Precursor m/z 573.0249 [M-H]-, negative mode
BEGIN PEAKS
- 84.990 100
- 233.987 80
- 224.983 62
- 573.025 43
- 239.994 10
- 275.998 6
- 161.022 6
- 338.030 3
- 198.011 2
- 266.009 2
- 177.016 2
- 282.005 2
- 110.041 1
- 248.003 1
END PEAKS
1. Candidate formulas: C28H16ClFN4O3S2 (-2.5 ppm), C18H25Cl2F4N2O4PS2 (+2.7 ppm), C20H11FN8O10S (+3.3 ppm), C24H19Cl2F3N2O5S (-3.8 ppm), C15H18Cl2F2N10O4S2 (+4.0 ppm); 477 CHNOPSFCl formulas within 5 ppm
2. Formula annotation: C24H19Cl2F3N2O5S
3. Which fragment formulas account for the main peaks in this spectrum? 161.022 C7H4F3O-, 84.990 CF3O-
4. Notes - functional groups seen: alcohol; sulfonamide; benzene ring; indole; trifluoromethyl; aryl chloride
5. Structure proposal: O=S(=O)(NC1COCC(n2c3ccc(Cl)cc3c3cc(Cl)ccc32)C1O)c1ccc(OC(F)(F)F)cc1
6. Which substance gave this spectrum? Anticancer agent 7
7. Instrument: Orbitrap ID-X, MSn scans merged into one pseudo-MS2
8. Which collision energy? merged NCE 20/40/45/60
